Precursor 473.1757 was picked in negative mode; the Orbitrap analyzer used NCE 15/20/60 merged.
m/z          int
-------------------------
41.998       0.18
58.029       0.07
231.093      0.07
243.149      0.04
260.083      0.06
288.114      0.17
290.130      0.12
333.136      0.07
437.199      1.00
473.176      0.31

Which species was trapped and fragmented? [M+Cl]-
Determine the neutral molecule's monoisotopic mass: 438.2067
Which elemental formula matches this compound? C24H27FN4O3
Ion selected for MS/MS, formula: C24H27ClFN4O3-
Which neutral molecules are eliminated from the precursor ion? ClH (hydrogen chloride) to 437.199
Which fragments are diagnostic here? 41.998 = cyanate
2D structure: C1CN(CC(=O)NCCc2ccccc2)CCC12NC(=O)N(Cc1ccc(F)cc1)C2=O
